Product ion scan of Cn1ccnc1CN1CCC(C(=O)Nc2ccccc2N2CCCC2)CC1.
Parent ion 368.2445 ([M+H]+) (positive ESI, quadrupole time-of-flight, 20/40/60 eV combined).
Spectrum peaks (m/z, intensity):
**tall (above 30% of base peak)** 368.245 [C21H30N5O+] 95.061 [C5H7N2+] 126.092 [C7H12NO+] 286.192 [C17H24N3O+]
**medium (5-30%)** 96.081 [C6H10N+] 206.129 [C11H16N3O+] 257.177 [C15H21N4+] 98.097 [C6H12N+]
Ion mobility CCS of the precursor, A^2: 193.7
